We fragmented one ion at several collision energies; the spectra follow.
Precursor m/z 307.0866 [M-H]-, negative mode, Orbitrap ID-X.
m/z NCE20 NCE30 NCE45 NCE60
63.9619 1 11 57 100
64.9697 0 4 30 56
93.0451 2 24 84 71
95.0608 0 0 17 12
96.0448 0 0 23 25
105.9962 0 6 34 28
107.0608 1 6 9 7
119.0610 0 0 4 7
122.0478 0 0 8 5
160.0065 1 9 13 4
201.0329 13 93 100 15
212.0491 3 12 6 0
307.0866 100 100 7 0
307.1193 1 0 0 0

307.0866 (C13H15N4O3S-) rules the low-energy spectrum, and 63.9619 (O2S-) rules the high-energy one.
Top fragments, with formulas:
212.0491 C8H10N3O2S-, 201.0329 C7H9N2O3S-, 160.0065 C5H6NO3S-, 105.9962 C2H4NO2S-, 96.0448 C5H6NO-, 95.0608 C5H7N2-, 93.0451 C5H5N2-, 64.9697 HO2S-
Formula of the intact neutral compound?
C13H16N4O3S
Proper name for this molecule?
3,5-dimethyl-N-[1-(pyridin-2-yl)azetidin-3-yl]-1,2-oxazole-4-sulfonamide
Putative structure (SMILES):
Cc1noc(C)c1S(=O)(=O)NC1CN(c2ccccn2)C1
